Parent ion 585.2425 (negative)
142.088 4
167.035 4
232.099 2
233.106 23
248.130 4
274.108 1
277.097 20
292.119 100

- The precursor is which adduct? [2M-H]-
- What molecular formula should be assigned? C15H19NO5
- What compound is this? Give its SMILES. C1CN(C(=O)c2cc(OC)ccc2O)CCC1CC(=O)O
- MS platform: Bruker timsTOF Pro 2
- CE: stepped 20/40/60 eV
- CCS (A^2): 236.3
